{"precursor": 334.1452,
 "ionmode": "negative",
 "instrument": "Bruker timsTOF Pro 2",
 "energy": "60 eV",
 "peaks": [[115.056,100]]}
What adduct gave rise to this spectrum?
[M-H]-
Formula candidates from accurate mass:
C21H21NO3 (+1.0 ppm), C18H22FNO4 (-2.4 ppm), C18H25NO3S (-9.1 ppm); 44 CHNOPSFCl formulas within 10 ppm
Which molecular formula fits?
C21H21NO3
Which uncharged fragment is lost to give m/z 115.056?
C12H13NO3
Can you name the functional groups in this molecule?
carboxylic acid; amide; benzene ring
Top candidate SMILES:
CN(Cc1ccc(C(=O)O)cc1)C(=O)C1CC12CCc1ccccc12
Assigned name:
4-[(1-{2',3'-dihydrospiro[cyclopropane-1,1'-inden]-3-yl}-N-methylformamido)methyl]benzoic acid
